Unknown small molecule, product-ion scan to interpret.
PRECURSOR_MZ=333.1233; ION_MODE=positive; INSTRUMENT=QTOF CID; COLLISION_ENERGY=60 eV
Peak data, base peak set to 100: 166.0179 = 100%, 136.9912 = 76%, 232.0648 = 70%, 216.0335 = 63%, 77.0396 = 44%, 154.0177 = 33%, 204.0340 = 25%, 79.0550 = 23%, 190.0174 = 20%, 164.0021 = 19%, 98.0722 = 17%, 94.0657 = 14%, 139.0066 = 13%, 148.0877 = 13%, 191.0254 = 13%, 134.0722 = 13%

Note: [M+H]+ assumed; M = 333.1233 - 1.0073 = 332.1160 Da.
Mass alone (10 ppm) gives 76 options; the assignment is C15H17ClN6O, error +2.4 ppm, RDBE 10.
Explained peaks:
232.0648 C12H11ClN3+, loss of C3H7N3O
216.0335 C11H7ClN3+, loss of C4H11N3O
166.0179 C7H5ClN3+, loss of C8H13N3O
154.0177 C6H5ClN3+, loss of C9H13N3O
136.9912 C6H2ClN2+, loss of C9H16N4O
Cleavage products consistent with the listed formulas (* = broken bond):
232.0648 *CC1(*)CCCN(c2ncc(C#N)cc2Cl)C1
216.0335 *C1(*)CCCN(c2ncc(C#N)cc2Cl)C1
154.0177 *N(*)c1ncc(C#N)cc1Cl
136.9912 *c1ncc(C#N)cc1Cl
Identity: 5-chloro-6-{3-hydroxy-3-[(4-methyl-4H-1,2,4-triazol-3-yl)methyl]piperidin-1-yl}pyridine-3-carbonitrile, C15H17ClN6O, structure Cn1cnnc1CC1(O)CCCN(c2ncc(C#N)cc2Cl)C1.
